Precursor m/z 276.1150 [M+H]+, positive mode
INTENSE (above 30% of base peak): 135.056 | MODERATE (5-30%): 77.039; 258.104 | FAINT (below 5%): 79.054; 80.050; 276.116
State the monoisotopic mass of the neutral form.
275.1070
Formulas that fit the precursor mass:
C7H14FN9S (+0.1 ppm), C15H18NO2P (+0.8 ppm), C14H14FN3O2 (+2.6 ppm), C14H17N3OS (-5.5 ppm), C9H15ClFN7 (+5.7 ppm); 23 CHNOPSFCl formulas within 10 ppm
Composition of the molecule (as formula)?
C14H14FN3O2
Precursor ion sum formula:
C14H15FN3O2+
Peaks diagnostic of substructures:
77.039 = phenyl
What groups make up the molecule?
amide, methoxy, benzene ring, pyrazole, aryl fluoride
Annotated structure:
COc1cc(F)ccc1NC(=O)c1cc(C2CC2)[nH]n1
Instrument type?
Bruker timsTOF Pro 2
Energy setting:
20/40/60 eV combined
Collision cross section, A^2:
161.8
